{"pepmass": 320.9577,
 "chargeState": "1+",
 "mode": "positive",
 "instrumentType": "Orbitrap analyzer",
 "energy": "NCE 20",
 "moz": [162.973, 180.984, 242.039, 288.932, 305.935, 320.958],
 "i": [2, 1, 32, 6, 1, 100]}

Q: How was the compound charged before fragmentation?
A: [M+H]+
Q: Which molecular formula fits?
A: C14H9BrO2S
Q: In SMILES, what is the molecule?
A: O=c1c2ccccc2cc(OC)c2sc(Br)cc12
